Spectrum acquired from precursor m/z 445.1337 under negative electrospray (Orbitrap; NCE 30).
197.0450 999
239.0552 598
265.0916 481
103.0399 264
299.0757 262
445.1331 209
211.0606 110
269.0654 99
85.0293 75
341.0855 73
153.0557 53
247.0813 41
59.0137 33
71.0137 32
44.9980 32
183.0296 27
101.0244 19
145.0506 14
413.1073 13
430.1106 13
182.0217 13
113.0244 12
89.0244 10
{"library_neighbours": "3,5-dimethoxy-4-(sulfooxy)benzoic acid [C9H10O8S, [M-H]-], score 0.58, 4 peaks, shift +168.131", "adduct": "[M-H]-", "neutral_mass": "446.1424", "formula": "C19H26O12", "fragments": "265.0916 C10H17O8-, 239.0552 C11H11O6-, 197.0450 C9H9O5-", "class": "Phenylpropanoids and polyketides > Tannins > Hydrolyzable tannins", "smiles": "COc1cc(C(=O)OCC2OC(OC(C)(C)C(=O)O)C(O)C(O)C2O)cc(OC)c1O"}
